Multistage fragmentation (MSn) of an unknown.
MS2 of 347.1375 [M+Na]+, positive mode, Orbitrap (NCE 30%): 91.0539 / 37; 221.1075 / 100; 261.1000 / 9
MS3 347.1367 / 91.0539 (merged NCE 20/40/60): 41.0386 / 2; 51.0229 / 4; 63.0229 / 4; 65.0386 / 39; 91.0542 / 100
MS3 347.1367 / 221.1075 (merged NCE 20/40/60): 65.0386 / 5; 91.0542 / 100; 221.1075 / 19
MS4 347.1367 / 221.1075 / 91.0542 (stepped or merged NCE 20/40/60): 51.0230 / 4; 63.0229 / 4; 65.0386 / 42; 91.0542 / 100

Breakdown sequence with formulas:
C19H20N2NaO3+, minus C12H13N2NaO3 gives C7H7+
C19H20N2NaO3+, minus C4H7NaO3 gives C15H13N2+, minus C8H6N2 gives C7H7+
Formula: C19H20N2O3
Class: Indazoles
Name: Bindarit
Smiles: CC(C)(OCc1nn(Cc2ccccc2)c2ccccc12)C(=O)O
